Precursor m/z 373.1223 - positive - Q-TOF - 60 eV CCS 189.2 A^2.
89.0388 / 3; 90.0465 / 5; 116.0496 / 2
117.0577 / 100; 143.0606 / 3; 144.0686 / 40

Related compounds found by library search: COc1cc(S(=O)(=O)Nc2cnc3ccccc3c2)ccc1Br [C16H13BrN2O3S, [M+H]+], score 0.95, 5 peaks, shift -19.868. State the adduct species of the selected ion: [M+H]+. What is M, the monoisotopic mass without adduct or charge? 372.1144. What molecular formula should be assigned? C19H20N2O4S. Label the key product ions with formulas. 144.0686 C9H8N2+, 143.0606 C9H7N2+, 90.0465 C7H6+, 89.0388 C7H5+. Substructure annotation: sulfonamide, benzene ring, pyridine. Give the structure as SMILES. CCOc1ccc(OCC)c(S(=O)(=O)Nc2cnc3ccccc3c2)c1. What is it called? 2,5-diethoxy-N-(quinolin-3-yl)benzene-1-sulfonamide.
